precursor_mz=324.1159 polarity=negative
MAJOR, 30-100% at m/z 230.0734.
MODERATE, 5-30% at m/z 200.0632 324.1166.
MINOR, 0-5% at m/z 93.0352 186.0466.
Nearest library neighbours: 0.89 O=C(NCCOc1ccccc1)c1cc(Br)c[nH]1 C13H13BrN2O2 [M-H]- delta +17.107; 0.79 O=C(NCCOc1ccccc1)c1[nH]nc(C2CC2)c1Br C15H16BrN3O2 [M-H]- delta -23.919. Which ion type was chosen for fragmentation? [M-H]-. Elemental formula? C18H16FN3O2. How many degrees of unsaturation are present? 12. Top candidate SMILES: O=C(NCCOc1ccccc1)c1c[nH]nc1-c1ccc(F)cc1. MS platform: Bruker timsTOF Pro 2. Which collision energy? 20 eV. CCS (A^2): 181.8.
